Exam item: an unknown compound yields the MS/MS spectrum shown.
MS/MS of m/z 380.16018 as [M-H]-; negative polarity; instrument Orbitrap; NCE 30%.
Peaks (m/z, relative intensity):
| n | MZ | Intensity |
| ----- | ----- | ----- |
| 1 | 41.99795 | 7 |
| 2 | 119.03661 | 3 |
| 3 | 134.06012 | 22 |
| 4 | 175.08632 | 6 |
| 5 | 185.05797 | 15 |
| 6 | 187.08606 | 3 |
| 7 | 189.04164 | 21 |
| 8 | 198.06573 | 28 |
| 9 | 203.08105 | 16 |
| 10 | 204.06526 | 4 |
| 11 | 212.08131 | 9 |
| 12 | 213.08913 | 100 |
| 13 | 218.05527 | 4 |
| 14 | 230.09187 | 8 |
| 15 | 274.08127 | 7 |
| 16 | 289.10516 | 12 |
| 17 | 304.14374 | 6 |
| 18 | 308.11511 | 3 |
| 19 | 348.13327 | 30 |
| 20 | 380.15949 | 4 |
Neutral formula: C21H23N3O4. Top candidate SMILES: COC(=O)C(Cc1ccccc1)NC(=O)c1cc(C(C)C)nc2onc(C)c12. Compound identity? EiM08-20111.
